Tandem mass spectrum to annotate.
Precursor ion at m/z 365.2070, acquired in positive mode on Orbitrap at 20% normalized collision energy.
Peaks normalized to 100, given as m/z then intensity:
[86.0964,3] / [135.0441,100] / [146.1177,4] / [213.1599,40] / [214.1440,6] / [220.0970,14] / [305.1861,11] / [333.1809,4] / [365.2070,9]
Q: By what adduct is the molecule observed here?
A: [M+H]+
Q: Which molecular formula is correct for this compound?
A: C19H28N2O5
Q: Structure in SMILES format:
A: COC(=O)C(CC(C)C)NC(=O)CCCNC(=O)c1ccc(OC)cc1
Q: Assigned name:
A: methyl N-(4-(((4-methoxyphenyl)carbonyl)amino)butanoyl)leucinate
